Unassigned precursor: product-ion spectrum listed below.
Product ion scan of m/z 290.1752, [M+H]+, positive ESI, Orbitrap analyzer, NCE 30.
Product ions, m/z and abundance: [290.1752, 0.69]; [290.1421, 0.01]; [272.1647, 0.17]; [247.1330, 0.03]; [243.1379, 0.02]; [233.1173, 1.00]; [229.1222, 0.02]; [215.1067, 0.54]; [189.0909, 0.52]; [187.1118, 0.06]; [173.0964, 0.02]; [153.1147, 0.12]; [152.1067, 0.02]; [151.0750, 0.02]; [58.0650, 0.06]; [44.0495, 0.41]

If [M+H]+ is correct, the neutral compound is 290.1752 - 1.0073 = 289.1679 Da.
Formula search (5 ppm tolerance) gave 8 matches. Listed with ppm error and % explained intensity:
C17H23NO3 +0.4 ppm, 99%
C15H25F2NS +1.2 ppm, 50%
C7H21F2N7O3 +1.8 ppm, 99%
C12H24ClN5O +3.4 ppm, 38%
C11H24N5O2P +4.0 ppm, 59%
Candidate C17H23NO3 preferred (+0.4 ppm, RDBE 7); candidates such as C7H21F2N7O3 achieve the same coverage only with more heteroatom kinds.
Peak-by-peak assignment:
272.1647 C17H22NO2+, loss of water (H2O)
247.1330 C15H19O3+, loss of C2H5N
233.1173 C14H17O3+, loss of C3H7N
215.1067 C14H15O2+, loss of C3H9NO
189.0909 C12H13O2+, loss of C5H11NO
187.1118 C13H15O+, loss of C4H9NO2
153.1147 C9H15NO+, loss of C8H9O2
58.0650 C3H8N+, loss of C14H16O3
44.0495 C2H6N+, loss of C15H18O3
Annotation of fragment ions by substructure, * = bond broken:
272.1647 *C1CCC23CCN(C)Cc4ccc(OC)c(c42)OC3C1
Conclusion: Lycoramine, C17H23NO3, O1c2c(OC)ccc3c2C2(CCC(O)CC12)CCN(C)C3.
Chemical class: Alkaloids and derivatives > Amaryllidaceae alkaloids
source_family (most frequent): Amaryllidaceae
